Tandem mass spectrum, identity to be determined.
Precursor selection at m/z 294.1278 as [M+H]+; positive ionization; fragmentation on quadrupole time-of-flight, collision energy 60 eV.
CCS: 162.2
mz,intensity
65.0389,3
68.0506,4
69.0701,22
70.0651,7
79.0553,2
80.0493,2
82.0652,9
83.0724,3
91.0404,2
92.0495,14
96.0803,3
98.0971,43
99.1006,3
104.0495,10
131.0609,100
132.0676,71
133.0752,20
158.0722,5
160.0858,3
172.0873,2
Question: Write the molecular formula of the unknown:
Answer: C14H19N3O2S
Question: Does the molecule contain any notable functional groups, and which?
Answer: sulfonamide, benzene ring, piperidine, imidazole
Question: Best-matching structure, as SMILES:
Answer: Cc1nc2ccccc2n1S(=O)(=O)N1CCC(C)CC1
Question: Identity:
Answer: 2-methyl-1-[(4-methylpiperidin-1-yl)sulfonyl]-1H-1,3-benzodiazole
